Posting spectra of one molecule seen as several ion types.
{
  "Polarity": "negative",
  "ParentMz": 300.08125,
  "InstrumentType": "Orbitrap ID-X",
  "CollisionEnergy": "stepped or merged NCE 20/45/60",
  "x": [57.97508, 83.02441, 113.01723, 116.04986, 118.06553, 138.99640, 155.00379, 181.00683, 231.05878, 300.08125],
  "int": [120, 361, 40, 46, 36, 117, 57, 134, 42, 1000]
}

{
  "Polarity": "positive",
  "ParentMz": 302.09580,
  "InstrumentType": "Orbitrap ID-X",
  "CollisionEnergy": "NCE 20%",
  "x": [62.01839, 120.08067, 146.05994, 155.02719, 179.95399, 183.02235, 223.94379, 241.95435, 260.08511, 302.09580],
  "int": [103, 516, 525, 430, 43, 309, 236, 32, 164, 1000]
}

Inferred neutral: 301.0885 from 300.08125 as [M-H]-; 301.0885 from 302.09580 as [M+H]+
Formula: C15H15N3O2S
Fragments: from the [M+H]+ precursor, 260.08511 C13H14N3OS+; 183.02235 C7H7N2O2S+; 155.02719 C6H7N2OS+; 146.05994 C9H8NO+; 120.08067 C8H10N+
Smiles: CC(=O)Nc1nc(CC(=O)N2CCc3ccccc32)cs1
